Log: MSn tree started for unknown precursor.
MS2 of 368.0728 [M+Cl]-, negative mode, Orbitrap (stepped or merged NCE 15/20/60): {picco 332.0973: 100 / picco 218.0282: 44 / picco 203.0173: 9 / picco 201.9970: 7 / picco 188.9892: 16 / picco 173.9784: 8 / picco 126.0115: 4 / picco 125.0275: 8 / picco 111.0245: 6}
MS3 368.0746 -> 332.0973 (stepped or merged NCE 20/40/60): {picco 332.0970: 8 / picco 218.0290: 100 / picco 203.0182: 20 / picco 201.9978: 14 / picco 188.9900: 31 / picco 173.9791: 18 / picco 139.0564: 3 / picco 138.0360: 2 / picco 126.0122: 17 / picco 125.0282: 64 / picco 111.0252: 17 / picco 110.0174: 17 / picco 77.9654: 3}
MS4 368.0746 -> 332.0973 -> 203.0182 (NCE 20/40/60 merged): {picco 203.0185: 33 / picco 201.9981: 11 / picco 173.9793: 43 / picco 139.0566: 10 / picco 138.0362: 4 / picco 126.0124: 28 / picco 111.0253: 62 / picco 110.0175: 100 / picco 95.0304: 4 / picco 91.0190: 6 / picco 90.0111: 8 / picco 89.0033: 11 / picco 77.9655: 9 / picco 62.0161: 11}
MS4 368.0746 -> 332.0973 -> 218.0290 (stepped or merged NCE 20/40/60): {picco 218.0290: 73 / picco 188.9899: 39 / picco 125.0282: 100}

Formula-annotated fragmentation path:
C14H20ClFNO5S- -(ClH)-> C14H19FNO5S- -(C6H11NO2)-> C8H8FO3S-
C14H20ClFNO5S- -(ClH)-> C14H19FNO5S- -(C6H10O2)-> C8H9FNO3S-
1. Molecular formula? C14H20FNO5S
2. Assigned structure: Fc1cc(S(=O)(=O)NCC2(O)CCOCC2)ccc1OCC
